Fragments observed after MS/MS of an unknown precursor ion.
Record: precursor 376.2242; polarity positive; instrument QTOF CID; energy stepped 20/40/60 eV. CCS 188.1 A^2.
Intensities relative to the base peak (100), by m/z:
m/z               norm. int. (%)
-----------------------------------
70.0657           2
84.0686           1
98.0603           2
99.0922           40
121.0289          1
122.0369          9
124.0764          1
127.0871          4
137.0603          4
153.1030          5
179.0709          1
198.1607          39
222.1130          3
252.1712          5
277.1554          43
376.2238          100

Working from [M+H]+: M = 376.2242 - 1.0073 = 375.2169 Da.
How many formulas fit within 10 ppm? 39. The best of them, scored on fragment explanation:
C13H29N9O2S +1.1 ppm, 100%
C20H29N3O4 +3.0 ppm, 100%
C14H30N7O3P +5.7 ppm, 100%
Tie-break: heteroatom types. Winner C20H29N3O4 (+3.0 ppm, RDBE 8); runner-up C13H29N9O2S needs more element kinds.
Taking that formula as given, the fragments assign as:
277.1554 C15H21N2O3+, loss of C5H9NO
252.1712 C13H22N3O2+, loss of C7H8O2
198.1607 C10H20N3O+, loss of C10H10O3
153.1030 C8H13N2O+, loss of C12H17NO3
137.0603 C8H9O2+, loss of C12H21N3O2
127.0871 C6H11N2O+, loss of C14H19NO3
99.0922 C5H11N2+, loss of C15H19NO4
Annotated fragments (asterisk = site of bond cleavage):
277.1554 *CN1CCN(C(=O)CCOc2ccccc2OC)CC1
252.1712 *CCC(=O)N1CCN(CC(=O)N2CCCC2)CC1
198.1607 *N1CCN(CC(=O)N2CCCC2)CC1
137.0603 *COc1ccccc1OC
The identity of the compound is COc1ccccc1OCCC(=O)N1CCN(CC(=O)N2CCCC2)CC1, formula C20H29N3O4.
